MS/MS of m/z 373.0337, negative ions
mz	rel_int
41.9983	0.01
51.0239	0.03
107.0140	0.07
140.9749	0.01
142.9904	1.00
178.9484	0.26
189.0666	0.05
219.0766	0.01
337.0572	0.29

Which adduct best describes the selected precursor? [M+Cl]-
State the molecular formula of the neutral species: C13H14ClF3N2O3
Losses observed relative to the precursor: ClH (hydrogen chloride) to 337.0572
From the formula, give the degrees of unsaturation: 6
Best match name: N-(sec-butyl)-N'-[5-chloro-2-(trifluoromethyl)-1,3-benzodioxol-2-yl]urea
SMILES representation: CCC(C)NC(=O)NC1(C(F)(F)F)Oc2ccc(Cl)cc2O1
Instrument: Orbitrap ID-X, MSn scans merged into one pseudo-MS2
Energy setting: stepped or merged NCE 15/20/40/60
